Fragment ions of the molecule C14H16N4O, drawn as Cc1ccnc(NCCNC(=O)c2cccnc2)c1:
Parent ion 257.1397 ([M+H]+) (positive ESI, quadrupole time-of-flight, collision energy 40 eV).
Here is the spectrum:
Minor, <5%: 108.0813 | Moderate, 5-30%: 92.0499; 109.0765; 239.1298 | Major, >30%: 78.0343; 106.0291; 135.0920; 149.0712
Ion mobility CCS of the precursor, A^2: 160.8
